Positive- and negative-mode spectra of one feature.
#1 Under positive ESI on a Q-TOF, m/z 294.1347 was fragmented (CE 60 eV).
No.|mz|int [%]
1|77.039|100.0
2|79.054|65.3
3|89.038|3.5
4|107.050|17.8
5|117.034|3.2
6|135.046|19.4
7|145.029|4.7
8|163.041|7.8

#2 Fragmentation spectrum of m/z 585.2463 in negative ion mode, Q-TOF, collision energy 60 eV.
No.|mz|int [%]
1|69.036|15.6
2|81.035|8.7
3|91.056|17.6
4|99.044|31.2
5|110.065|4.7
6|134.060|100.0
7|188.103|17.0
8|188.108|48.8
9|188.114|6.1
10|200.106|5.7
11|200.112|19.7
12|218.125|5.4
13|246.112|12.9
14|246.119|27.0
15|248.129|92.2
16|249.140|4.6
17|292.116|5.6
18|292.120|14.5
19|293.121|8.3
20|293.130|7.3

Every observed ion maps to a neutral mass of 293.1274 from 294.1347 as [M+H]+; 293.1268 from 585.2463 as [2M-H]-.
FORMULA	C15H19NO5
FRAGMENTS	from the [2M-H]- precursor, 248.129 C14H18NO3-, 188.108 C12H14NO-, 134.060 C8H8NO-, 99.044 C5H7O2-, 91.056 C7H7-
SMILES	Cc1c(C(=O)O)cccc1C(=O)NCC1(CO)CCOC1
